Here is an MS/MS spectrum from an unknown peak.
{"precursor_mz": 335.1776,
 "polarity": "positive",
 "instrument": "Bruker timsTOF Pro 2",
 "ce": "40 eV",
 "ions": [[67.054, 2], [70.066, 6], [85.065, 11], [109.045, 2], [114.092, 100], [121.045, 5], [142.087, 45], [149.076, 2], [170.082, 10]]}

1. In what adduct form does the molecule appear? [M+H]+
2. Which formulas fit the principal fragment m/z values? 170.082 C8H12NO3+; 142.087 C7H12NO2+; 121.045 C8H6F+; 114.092 C6H12NO+; 85.065 C5H9O+; 70.066 C4H8N+
3. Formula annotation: C18H23FN2O3
4. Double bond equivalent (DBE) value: 8
5. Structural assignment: O=C(CN1CCCCC(O)C1=O)NCC1(c2ccc(F)cc2)CC1
